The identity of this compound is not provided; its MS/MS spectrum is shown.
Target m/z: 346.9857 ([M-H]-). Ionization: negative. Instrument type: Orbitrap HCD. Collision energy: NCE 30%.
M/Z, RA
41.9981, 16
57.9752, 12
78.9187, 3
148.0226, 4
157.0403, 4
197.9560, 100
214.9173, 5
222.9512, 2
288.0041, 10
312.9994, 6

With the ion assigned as [M-H]-, the free molecule has mass 346.9857 + 1.0073 = 347.9930.
Allowing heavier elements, C15H13BrN2OS fits at -0.6 ppm (RDBE 10).
Explained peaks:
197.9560 C7H5BrNO-, loss of C8H7NS
148.0226 C8H6NS-, loss of C7H6BrNO
78.9187 Br-, loss of C15H12N2OS; bromide
57.9752 CNS-, loss of C14H12BrNO
41.9981 CNO-, loss of C14H12BrNS; cyanate
Candidate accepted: O=C(NC(=S)NCc1ccccc1)c1ccc(Br)cc1, C15H13BrN2OS.
